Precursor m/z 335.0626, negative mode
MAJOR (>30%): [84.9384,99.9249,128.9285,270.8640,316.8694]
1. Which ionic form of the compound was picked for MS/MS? [M+Cl]-
2. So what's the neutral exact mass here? 300.0932
3. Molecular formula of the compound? C16H16N2O2S
4. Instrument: Orbitrap ID-X, MSn scans merged into one pseudo-MS2
5. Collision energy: NCE 15/20/40/60 merged
